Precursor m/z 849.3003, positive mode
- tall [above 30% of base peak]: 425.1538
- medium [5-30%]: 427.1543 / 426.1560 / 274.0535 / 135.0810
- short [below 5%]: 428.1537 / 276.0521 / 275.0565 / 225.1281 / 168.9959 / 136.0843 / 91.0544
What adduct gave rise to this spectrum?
[2M+H]+
Neutral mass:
424.1457
Composition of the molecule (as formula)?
C23H24N2O4S
Which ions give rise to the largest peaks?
274.0535 C14H12NO3S+, 135.0810 C9H11O+, 91.0544 C7H7+
Groups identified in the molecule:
amide, methoxy, sulfonamide, benzene ring
SMILES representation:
COc1ccccc1CCNC(=O)c1cccc(S(=O)(=O)NCc2ccccc2)c1
Instrument:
Bruker timsTOF Pro 2
Energy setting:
stepped 20/40/60 eV
Collision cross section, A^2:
275.6
